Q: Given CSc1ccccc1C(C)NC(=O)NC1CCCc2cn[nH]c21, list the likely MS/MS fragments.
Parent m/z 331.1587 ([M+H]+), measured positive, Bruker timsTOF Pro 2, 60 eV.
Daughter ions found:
ProductMz: 77.039,80.050,91.055,94.066,103.055,104.059,106.053,121.077,135.027,136.035,151.058
Rel. Int.: 7,4,12,21,5,13,3,92,48,100,4
CCS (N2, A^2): 176.2
